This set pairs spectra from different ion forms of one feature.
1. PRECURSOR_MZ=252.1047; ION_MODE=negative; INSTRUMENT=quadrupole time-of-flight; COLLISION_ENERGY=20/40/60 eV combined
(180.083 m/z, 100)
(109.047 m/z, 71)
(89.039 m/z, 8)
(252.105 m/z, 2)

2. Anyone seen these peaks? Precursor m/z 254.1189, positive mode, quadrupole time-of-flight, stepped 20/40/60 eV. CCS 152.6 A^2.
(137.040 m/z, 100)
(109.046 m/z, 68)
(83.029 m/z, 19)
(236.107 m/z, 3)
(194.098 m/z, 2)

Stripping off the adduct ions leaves 253.1120 from 252.1047 as [M-H]-, 253.1116 from 254.1189 as [M+H]+.
Formula: C13H16FNO3
Fragments: from the [M+H]+ precursor, 137.040 C8H6FO+; 109.046 C7H6F+
Smiles: CCN(CCC(=O)O)C(=O)c1cc(F)ccc1C
